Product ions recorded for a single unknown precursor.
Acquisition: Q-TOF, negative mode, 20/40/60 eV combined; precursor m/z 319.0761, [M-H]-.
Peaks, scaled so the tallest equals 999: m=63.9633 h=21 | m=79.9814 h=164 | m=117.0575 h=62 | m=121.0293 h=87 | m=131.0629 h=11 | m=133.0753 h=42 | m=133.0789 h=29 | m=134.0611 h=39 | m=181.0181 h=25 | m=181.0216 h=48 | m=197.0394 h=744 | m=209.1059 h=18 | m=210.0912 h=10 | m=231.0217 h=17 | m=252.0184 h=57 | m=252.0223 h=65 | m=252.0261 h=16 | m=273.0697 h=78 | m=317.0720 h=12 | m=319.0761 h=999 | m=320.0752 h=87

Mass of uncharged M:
320.0831
Elemental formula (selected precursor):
C15H15N2O4S-
Assignment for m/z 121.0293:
C7H5O2-
Formula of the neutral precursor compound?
C15H16N2O4S
Elucidated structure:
O=C(c1ccc(CC)o1)N1CCc2ccc(S(N)(=O)=O)cc21
